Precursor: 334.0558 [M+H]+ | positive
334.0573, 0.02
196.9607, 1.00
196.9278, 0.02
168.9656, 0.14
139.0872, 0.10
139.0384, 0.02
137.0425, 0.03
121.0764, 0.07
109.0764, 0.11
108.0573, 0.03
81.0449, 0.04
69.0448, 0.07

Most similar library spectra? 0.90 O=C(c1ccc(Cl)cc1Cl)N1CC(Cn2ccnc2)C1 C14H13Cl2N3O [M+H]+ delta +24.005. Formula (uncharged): C15H16BrN3O. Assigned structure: Cc1c(Br)cccc1C(=O)N1CC(Cn2ccnc2)C1. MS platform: Orbitrap ID-X. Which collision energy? NCE 45%.
